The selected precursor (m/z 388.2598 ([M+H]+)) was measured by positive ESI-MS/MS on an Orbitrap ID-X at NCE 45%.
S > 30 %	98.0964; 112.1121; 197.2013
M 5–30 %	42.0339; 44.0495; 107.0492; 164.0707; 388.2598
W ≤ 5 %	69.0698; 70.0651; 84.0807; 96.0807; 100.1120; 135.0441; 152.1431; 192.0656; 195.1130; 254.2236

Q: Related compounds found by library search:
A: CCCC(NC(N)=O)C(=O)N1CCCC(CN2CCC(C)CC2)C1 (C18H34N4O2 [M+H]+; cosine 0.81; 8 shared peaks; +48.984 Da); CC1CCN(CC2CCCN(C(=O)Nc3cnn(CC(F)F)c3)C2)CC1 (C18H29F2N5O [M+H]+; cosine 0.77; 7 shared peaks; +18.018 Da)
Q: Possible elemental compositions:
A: C13H35FN7O3P (+0.6 ppm), C22H33N3O3 (+0.9 ppm), C21H38ClNO3 (-3.9 ppm); 17 CHNOPSFCl formulas within 5 ppm
Q: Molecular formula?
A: C22H33N3O3
Q: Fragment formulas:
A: 197.2013 C12H25N2+; 112.1121 C7H14N+; 98.0964 C6H12N+
Q: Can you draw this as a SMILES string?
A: N1(CC2CCCN(C(=O)CNC(=O)COc3ccccc3)C2)CCC(C)CC1
